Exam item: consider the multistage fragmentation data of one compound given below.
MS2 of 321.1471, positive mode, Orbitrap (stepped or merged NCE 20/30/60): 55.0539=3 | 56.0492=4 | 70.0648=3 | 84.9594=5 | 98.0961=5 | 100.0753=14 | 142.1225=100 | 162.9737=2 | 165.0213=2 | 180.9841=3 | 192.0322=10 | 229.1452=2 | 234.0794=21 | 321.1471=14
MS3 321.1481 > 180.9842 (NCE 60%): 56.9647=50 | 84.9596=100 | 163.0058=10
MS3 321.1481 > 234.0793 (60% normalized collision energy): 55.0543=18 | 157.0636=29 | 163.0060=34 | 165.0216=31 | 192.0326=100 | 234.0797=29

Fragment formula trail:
C16H22ClN4O+ -(C4H9NO)-> C12H13ClN3+
ADDUCT: [M+H]+
FORMULA: C16H21ClN4O
SMILES: Clc1ccc2c(NCCCCN3CCOCC3)ncnc2c1
